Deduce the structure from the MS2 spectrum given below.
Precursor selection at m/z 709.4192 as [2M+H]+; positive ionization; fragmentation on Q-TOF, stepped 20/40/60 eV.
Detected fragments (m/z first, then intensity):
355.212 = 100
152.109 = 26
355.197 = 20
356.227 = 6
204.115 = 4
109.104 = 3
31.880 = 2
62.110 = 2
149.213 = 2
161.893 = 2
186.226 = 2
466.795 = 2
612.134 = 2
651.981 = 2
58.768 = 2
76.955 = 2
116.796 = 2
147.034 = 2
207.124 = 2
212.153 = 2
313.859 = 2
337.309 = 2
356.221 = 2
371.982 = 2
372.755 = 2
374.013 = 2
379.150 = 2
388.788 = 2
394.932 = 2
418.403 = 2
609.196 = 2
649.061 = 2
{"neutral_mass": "354.2056", "formula": "C20H26N4O2", "groups": "amide, secondary amine, benzene ring, piperidine, pyrrolidine, imidazole", "smiles": "O=C(CC1CC2CCC(C1)N2)Nc1ccc2[nH]c(C3CCCO3)nc2c1"}
